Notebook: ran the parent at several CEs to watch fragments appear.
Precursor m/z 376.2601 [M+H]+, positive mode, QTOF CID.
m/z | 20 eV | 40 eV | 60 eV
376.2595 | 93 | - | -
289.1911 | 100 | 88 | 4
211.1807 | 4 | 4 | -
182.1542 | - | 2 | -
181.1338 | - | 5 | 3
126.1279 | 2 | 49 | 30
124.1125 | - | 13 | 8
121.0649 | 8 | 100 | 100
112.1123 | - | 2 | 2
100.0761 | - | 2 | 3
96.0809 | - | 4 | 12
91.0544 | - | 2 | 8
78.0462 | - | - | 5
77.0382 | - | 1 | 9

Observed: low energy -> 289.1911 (C17H25N2O2+) base peak; high energy -> 121.0649 (C8H9O+) base peak.
Q: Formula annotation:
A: C21H33N3O3
Q: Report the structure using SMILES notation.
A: COc1ccc(CNC(=O)CN2CCC(CCN3CCOCC3)CC2)cc1
